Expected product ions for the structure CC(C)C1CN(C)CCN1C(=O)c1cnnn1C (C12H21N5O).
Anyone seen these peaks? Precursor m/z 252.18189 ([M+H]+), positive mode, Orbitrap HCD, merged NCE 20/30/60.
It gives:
56.04926, 372 (C3H6N+); 70.02841, 438 (C3H4NO+); 82.02839, 670 (C4H4NO+); 112.11177, 519 (C7H14N+); 113.07057, 999 (C5H9N2O+); 143.15398, 425 (C8H19N2+); 224.17563, 353; 252.18170, 912 (C12H22N5O+)
